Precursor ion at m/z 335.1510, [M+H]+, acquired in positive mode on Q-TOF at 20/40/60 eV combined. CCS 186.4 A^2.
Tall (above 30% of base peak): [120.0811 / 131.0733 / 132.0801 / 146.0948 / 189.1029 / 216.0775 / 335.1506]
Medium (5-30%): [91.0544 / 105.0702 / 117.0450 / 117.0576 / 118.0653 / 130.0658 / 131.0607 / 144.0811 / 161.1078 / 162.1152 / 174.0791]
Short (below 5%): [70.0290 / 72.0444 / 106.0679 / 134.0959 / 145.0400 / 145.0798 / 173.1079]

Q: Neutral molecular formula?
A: C19H18N4O2
Q: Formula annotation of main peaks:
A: 216.0775 C11H10N3O2+, 189.1029 C11H13N2O+, 132.0801 C9H10N+, 131.0733 C9H9N+, 120.0811 C8H10N+
Q: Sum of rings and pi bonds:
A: 13
Q: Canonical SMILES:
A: CN1CCN(C(=O)C(=O)Nc2cccc(C#N)c2)Cc2ccccc21
